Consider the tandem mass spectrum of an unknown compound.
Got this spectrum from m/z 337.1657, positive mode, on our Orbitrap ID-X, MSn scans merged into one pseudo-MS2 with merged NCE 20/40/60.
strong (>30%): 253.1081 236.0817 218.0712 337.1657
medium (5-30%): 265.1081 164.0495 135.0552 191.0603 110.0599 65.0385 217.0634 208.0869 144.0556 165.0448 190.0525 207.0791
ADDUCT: [M+H]+
FRAGMENTS: 265.1081 C15H13N4O+; 253.1081 C14H13N4O+; 236.0817 C14H10N3O+; 218.0712 C14H8N3+; 110.0599 C6H8NO+
FORMULA: C19H20N4O2
SMILES: Oc1cccc(Nc2nc(NCC3CCCO3)c3ccccc3n2)c1
NAME: GNF-Pf-2034
